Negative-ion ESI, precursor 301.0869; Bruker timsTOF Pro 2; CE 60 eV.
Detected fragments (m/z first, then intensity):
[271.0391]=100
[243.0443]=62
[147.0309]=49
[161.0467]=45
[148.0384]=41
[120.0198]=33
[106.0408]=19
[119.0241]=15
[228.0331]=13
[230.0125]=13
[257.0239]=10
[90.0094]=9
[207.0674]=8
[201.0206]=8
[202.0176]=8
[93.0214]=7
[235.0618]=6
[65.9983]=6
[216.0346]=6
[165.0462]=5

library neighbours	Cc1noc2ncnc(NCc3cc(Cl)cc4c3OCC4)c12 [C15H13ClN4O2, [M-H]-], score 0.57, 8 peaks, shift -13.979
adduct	[M-H]-
neutral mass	302.0934
formula	C15H15ClN4O
precursor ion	C15H14ClN4O-
smiles	c12ncnc(NC(CC)c3ccc(Cl)cc3)c1c(C)no2
name	N-[1-(4-chlorophenyl)propyl]-3-methyl-[1,2]oxazolo[5,4-d]pyrimidin-4-amine
